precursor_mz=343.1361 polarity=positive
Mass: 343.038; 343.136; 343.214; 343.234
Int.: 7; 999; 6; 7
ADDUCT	[M+H]+
CANDIDATE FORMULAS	C18H16F2N4O (-1.2 ppm), C21H15FN4 (+2.2 ppm), C17H20F2O5 (+2.8 ppm), C14H25Cl2FN2O2 (+3.2 ppm); 33 CHNOPSFCl formulas within 5 ppm
FORMULA	C18H16F2N4O
INSTRUMENT	Orbitrap ID-X
COLLISION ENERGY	20% (normalized)
